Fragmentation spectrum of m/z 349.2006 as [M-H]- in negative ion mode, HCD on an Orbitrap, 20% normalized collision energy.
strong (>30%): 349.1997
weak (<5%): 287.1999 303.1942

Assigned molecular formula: C20H30O5. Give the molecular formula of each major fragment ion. 303.1942 C19H27O3-; 287.1999 C19H27O2-. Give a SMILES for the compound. O=C(O)C1(C)CC(O)CC2(C)C(CCC(C)=CC(=O)O)C(=C)CCC12. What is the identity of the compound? Hypoxyterpoid A.
